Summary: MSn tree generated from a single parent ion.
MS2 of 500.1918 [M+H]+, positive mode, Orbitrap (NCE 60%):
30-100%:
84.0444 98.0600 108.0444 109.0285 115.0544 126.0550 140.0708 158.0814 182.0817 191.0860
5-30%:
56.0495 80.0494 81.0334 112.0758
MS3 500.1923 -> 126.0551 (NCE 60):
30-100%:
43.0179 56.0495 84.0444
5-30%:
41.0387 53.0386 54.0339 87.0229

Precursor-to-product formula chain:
C26H30NO9+ -(C20H22O7)-> C6H8NO2+
Q: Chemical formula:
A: C26H29NO9
Q: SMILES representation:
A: COCC1OC(OC2OC(=O)C(C(O)c3ccccc3)=C2c2ccccc2)C(NC(C)=O)C(O)C1O
